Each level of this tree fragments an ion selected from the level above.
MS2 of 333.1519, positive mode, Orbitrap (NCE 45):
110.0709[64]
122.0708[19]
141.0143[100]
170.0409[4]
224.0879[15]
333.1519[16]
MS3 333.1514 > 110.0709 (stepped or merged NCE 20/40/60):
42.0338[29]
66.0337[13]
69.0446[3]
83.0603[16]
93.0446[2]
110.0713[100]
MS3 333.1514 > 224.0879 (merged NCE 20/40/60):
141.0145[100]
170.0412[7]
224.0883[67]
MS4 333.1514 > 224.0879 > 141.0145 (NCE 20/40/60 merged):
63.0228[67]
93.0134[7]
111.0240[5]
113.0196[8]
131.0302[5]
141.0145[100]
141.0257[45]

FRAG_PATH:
C17H19F2N4O+ -(C12H11F2NO)-> C5H8N3+
C17H19F2N4O+ -(C5H7N3)-> C12H12F2NO+ -(C5H9N)-> C7H3F2O+
How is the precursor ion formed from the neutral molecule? [M+H]+
What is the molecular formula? C17H18F2N4O
Structure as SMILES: Cc1cc(NC2CCN(C(=O)c3c(F)cccc3F)CC2)ncn1
